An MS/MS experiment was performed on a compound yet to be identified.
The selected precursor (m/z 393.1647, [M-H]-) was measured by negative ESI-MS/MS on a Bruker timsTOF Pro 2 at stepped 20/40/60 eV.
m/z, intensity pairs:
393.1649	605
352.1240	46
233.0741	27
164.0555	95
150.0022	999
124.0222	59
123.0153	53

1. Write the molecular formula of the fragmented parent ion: C23H25N2O2S-
2. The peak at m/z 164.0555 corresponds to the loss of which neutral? C14H15NO2
3. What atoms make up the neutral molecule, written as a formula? C23H26N2O2S
4. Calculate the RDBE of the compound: 12
5. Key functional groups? amide, thioether, benzene ring, piperidine
6. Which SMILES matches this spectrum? C=CCSc1ccccc1NC(=O)C1CCCN(C(=O)c2ccc(C)cc2)C1
